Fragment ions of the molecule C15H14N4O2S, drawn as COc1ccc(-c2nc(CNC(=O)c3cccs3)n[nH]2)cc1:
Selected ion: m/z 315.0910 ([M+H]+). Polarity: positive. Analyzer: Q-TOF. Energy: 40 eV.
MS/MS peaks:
82.9954:3[C4H3S+] 110.9906:100[C5H3OS+] 134.0608:25 188.0827:9[C10H10N3O+]
